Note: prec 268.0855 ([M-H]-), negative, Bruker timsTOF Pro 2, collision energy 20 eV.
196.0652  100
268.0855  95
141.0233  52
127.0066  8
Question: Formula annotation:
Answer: C12H16ClN3O2
Question: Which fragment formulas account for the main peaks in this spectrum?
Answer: 196.0652 C9H11ClN3-; 141.0233 C6H6ClN2-; 127.0066 C5H4ClN2-
Question: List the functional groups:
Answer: carboxylic acid; tertiary amine; pyridine; piperazine; aryl chloride
Question: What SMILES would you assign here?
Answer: c1cc(Cl)cnc1N1CCN(CCC(=O)O)CC1
